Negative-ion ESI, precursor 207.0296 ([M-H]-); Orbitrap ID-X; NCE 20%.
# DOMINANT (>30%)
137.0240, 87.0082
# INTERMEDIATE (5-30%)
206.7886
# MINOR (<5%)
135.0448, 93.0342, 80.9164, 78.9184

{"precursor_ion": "C10H7O5-", "formula": "C10H8O5", "groups": "carboxylic acid, ester, ketone, benzene ring", "smiles": "CC(=O)C(=O)Oc1ccccc1C(=O)O"}
